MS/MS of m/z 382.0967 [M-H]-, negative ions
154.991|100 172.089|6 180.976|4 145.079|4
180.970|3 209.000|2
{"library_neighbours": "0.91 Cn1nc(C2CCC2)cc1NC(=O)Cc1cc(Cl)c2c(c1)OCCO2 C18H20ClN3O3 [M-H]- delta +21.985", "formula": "C20H18ClN3O3", "groups": "amide; benzene ring; imidazole; aryl chloride", "smiles": "O=C(Cc1cc(Cl)c2c(c1)OCCO2)Nc1cccc(Cn2ccnc2)c1", "instrument": "Bruker timsTOF Pro 2", "collision_energy": "60 eV", "ccs": "202.1"}
